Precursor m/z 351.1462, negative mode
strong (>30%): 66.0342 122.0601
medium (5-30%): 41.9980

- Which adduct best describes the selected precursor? [M-H]-
- Molecule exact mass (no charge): 352.1535
- Deduce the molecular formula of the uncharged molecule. C19H20N4O3
- Note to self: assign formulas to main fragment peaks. 41.9980 CNO-
- Degrees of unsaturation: 12
- What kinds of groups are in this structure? amide, alcohol, benzene ring, pyrazole
- Identify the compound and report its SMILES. n1oc2c(c1C(=O)NCC(O)c1ccc(-n3cccn3)cc1)CCCC2
- Instrument: Orbitrap ID-X
- CE: NCE 60
